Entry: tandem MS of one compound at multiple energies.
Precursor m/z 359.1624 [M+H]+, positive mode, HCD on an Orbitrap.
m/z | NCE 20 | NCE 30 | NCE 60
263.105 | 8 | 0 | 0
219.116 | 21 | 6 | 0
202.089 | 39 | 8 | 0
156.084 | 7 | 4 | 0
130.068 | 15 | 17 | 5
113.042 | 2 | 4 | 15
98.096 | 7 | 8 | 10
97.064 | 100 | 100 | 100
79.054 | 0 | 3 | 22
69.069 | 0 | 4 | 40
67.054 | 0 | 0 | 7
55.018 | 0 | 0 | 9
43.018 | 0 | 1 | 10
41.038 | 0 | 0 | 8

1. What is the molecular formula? C16H26N2O5S
2. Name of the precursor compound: Cilastatin
3. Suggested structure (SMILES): CC1(C)CC1C(=O)NC(=CCCCCSCC(N)C(=O)O)C(=O)O
